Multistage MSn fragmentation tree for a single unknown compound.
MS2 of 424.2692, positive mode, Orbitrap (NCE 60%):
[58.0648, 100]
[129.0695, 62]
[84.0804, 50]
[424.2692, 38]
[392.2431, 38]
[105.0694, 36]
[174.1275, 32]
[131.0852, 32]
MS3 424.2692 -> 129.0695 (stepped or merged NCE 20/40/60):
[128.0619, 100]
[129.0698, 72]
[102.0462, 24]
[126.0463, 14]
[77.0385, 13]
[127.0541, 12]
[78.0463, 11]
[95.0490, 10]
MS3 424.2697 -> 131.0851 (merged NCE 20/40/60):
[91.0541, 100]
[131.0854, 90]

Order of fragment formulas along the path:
C23H38NO6+ -(C13H29NO6)-> C10H9+
C23H38NO6+ -(C13H27NO6)-> C10H11+
Precursor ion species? [M+H]+
Best-fit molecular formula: C23H37NO6
Exam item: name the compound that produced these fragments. Lappaconine
Output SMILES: CCN1CC2(O)CCC(OC)C34C1C(CC23)C1(O)CC(OC)C2CC4C1(O)C2OC
Organism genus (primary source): Aconitum
